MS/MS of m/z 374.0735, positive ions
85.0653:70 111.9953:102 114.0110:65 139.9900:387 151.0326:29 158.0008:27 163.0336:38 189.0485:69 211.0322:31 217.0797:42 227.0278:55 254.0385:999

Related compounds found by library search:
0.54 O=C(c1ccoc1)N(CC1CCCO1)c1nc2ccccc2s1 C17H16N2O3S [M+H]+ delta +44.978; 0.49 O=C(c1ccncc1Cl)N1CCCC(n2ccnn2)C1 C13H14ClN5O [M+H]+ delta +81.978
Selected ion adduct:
[M+H]+
What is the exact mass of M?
373.0652
Formula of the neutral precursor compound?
C18H16ClN3O2S
Formula, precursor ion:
C18H17ClN3O2S+
Annotate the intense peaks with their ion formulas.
254.0385 C13H8N3OS+; 227.0278 C12H7N2OS+; 217.0797 C12H13N2S+; 189.0485 C10H9N2S+; 139.9900 C6H3ClNO+; 114.0110 C5H5ClN+; 111.9953 C5H3ClN+; 85.0653 C5H9O+
Neutral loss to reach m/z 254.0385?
C5H9ClO
Predicted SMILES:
O=C(c1ccncc1Cl)N(CC1CCCO1)c1nc2ccccc2s1
Instrument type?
Bruker timsTOF Pro 2
Which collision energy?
40 eV
Collision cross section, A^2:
180.3
